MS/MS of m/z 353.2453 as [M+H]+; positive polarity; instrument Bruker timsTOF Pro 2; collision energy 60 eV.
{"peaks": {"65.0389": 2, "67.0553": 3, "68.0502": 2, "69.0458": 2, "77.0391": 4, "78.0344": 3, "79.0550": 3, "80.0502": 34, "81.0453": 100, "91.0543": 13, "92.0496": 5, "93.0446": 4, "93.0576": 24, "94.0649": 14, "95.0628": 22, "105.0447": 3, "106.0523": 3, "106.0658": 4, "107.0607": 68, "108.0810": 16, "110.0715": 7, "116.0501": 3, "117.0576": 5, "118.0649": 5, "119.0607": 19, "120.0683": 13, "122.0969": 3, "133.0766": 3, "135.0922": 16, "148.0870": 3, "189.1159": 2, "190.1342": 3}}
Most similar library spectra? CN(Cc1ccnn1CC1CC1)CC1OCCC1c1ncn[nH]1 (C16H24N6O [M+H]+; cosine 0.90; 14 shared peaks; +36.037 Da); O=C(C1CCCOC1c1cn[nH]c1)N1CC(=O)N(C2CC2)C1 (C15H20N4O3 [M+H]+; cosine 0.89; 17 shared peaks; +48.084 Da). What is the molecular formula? C20H28N6. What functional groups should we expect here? tertiary amine, pyrrolidine, pyrazole. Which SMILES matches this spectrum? c1cc(CN2CC(c3nc(C4CC4)n[nH]3)C(C3CC3)C2)n(CC2CC2)n1.
